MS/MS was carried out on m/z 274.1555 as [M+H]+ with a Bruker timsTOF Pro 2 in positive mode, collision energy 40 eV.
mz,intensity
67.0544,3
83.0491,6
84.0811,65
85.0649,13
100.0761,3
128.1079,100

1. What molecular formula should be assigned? C15H19N3O2
2. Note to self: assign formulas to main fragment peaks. 128.1079 C7H14NO+, 85.0649 C5H9O+, 84.0811 C5H10N+, 83.0491 C5H7O+, 67.0544 C5H7+
3. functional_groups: tertiary amine; benzene ring
4. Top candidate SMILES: CN(Cc1nnc(-c2ccccc2)o1)CC1CCCO1
